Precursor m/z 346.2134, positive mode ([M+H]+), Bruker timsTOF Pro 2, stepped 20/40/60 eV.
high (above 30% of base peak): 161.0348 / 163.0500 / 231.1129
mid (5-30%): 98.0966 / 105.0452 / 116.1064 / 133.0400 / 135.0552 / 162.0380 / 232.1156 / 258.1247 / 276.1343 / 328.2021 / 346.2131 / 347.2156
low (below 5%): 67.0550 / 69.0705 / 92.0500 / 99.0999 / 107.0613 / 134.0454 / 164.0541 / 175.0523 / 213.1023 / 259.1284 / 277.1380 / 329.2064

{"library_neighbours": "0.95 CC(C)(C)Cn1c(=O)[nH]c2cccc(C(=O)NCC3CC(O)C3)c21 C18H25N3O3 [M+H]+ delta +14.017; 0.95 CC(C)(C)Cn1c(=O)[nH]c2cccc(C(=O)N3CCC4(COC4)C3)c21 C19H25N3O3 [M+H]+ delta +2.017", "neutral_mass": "345.2052", "formula": "C19H27N3O3", "fragments": "231.1129 C13H15N2O2+; 163.0500 C8H7N2O2+; 161.0348 C8H5N2O2+", "smiles": "CN(CC1CC(O)C1)C(=O)c1cccc2[nH]c(=O)n(CC(C)(C)C)c12"}
